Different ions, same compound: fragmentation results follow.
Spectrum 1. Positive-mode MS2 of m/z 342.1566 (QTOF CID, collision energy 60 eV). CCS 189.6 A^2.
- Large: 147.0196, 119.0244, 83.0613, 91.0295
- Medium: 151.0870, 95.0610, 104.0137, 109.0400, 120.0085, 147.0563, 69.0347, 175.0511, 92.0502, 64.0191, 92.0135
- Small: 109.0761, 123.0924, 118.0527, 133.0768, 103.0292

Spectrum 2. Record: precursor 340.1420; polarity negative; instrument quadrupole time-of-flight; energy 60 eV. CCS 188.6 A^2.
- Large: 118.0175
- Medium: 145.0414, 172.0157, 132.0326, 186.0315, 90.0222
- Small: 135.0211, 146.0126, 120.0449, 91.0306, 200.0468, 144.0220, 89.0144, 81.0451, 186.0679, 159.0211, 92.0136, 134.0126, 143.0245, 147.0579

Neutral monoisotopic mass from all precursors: 341.1493 from 342.1566 as [M+H]+, 341.1493 from 340.1420 as [M-H]-.
Which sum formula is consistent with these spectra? C17H19N5O3. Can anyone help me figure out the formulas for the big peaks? from the [M+H]+ precursor, 151.0870 C8H11N2O+, 147.0196 C7H3N2O2+, 119.0244 C6H3N2O+, 91.0295 C5H3N2+, 83.0613 C4H7N2+. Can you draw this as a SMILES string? CCc1noc2ncc(C(=O)NC3CCOC3c3ccnn3C)cc12. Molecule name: 3-ethyl-N-[(2S,3S)-2-(1-methyl-1H-pyrazol-5-yl)oxolan-3-yl]-[1,2]oxazolo[5,4-b]pyridine-5-carboxamide.
